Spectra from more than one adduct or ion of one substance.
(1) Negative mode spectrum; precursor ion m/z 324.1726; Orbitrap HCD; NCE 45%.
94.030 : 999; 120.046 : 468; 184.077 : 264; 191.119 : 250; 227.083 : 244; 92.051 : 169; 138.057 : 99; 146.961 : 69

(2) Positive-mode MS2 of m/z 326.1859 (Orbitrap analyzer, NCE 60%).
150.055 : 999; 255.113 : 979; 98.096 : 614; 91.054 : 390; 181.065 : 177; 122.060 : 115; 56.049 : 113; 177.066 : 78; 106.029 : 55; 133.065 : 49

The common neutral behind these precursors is 325.1799 from 324.1726 as [M-H]-, 325.1786 from 326.1859 as [M+H]+.
Q: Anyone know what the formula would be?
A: C19H23N3O2
Q: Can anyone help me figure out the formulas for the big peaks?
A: from the [M+H]+ precursor, 255.113 C15H15N2O2+, 150.055 C8H8NO2+, 122.060 C7H8NO+, 98.096 C6H12N+, 91.054 C7H7+
Q: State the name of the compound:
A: N-BENZYL-6-OXO-1-[2-(PYRROLIDIN-1-YL)ETHYL]-1,6-DIHYDROPYRIDINE-3-CARBOXAMIDE
Q: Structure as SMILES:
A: O=C(NCc1ccccc1)c1ccc(=O)n(CCN2CCCC2)c1
